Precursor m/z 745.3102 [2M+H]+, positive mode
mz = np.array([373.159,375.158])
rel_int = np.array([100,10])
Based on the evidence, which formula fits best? C20H24N2O3S
MS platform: Bruker timsTOF Pro 2
CE: 20 eV
CCS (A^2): 272.5
